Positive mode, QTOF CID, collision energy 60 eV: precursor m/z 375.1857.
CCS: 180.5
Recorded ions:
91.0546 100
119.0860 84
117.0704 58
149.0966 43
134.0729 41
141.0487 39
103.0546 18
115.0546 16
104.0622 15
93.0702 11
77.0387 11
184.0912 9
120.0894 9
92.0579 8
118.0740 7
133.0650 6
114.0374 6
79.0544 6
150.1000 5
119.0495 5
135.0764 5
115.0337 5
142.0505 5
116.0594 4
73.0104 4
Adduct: [M+H]+
Formula: C19H26N4O2S
Smiles: COc1ccc(C)cc1C(C)NC(=O)N1CCN(c2nc(C)cs2)CC1
